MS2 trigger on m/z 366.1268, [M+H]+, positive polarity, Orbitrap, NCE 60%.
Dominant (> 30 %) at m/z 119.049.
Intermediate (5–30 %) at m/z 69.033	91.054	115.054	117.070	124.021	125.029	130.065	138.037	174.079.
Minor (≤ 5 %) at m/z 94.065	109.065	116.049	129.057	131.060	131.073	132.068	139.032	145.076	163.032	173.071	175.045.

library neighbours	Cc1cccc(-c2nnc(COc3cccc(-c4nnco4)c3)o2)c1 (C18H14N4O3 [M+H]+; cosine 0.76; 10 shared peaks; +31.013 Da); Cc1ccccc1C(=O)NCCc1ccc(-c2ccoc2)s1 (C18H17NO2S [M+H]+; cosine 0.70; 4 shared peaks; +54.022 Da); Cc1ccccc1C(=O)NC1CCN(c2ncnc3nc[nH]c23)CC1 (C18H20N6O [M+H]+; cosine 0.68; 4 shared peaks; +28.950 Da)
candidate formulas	C20H19N3O2S (-0.8 ppm), C13H19N9S2 (-2.6 ppm), C15H19F4N3OS (+2.8 ppm), C12H18ClF2N7O2 (+4.6 ppm); 47 CHNOPSFCl formulas within 5 ppm
formula	C20H19N3O2S
class	Anilides
smiles	Cc1ccccc1-c1nnc(CSc2ccc(NC(=O)C3CC3)cc2)o1
name	N-[4-({[5-(2-METHYLPHENYL)-1,3,4-OXADIAZOL-2-YL]METHYL}SULFANYL)PHENYL]CYCLOPROPANECARBOXAMIDE
